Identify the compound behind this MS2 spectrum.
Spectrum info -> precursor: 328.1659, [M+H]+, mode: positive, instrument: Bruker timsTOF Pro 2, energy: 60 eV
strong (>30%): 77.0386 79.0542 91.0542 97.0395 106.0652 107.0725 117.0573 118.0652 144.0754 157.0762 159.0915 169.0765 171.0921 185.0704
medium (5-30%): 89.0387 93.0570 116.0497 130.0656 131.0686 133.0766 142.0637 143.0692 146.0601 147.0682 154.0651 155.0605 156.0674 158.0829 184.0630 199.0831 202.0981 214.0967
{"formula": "C18H21N3O3", "smiles": "Cc1cc(Oc2ncccn2)ccc1NC(=O)COC1CCCC1", "name": "2-(cyclopentyloxy)-N-[2-methyl-4-(pyrimidin-2-yloxy)phenyl]acetamide"}
